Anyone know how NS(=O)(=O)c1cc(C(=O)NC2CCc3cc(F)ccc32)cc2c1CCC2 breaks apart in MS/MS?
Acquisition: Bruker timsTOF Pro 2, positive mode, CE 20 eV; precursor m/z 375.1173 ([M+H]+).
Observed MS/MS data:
m/z 135.0608; y 100 / m/z 241.0647; y 68 / m/z 224.0377; y 7 / m/z 243.0611; y 5 / m/z 160.0756; y 5
